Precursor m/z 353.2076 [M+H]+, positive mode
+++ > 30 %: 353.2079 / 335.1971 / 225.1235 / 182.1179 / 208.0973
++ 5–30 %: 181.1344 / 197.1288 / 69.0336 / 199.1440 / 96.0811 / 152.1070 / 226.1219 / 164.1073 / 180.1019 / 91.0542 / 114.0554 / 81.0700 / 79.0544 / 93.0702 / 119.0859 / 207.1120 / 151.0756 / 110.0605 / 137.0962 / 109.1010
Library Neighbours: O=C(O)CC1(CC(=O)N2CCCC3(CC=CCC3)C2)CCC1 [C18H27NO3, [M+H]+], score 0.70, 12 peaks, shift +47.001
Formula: C18H28N2O5
Fragments: 335.1971 C18H27N2O4+; 225.1235 C11H17N2O3+; 208.0973 C11H14NO3+; 182.1179 C10H16NO2+; 181.1344 C10H17N2O+
Smiles: NC(=O)C1CCOC1C1CCN(C(=O)C(C(=O)O)C2CCCC2)CC1
Name: 3-{4-[(2R,3S)-3-carbamoyloxolan-2-yl]piperidin-1-yl}-2-cyclopentyl-3-oxopropanoic acid
Instrument: Bruker timsTOF Pro 2
Collision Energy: 20/40/60 eV combined
Ccs: 184.8
